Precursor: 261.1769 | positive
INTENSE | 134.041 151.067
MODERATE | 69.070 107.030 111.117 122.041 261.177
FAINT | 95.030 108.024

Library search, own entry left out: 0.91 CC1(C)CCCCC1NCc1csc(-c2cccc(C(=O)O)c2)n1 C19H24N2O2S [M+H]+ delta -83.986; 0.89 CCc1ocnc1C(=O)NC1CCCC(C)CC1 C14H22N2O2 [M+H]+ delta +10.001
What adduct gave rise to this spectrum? [M+H]+
Possible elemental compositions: C13H22F2N2O (-1.5 ppm), C16H21FN2 (+2.9 ppm), C15H26ClF (-4.2 ppm); 6 CHNOPSFCl formulas within 10 ppm
Write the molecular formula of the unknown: C16H21FN2
Please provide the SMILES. N#Cc1ccc(F)c(CNC2CCCCCCC2)c1
What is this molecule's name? 3-[(cyclooctylamino)methyl]-4-fluorobenzonitrile
Which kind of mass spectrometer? Bruker timsTOF Pro 2
Energy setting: 20/40/60 eV combined
Collision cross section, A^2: 168.2
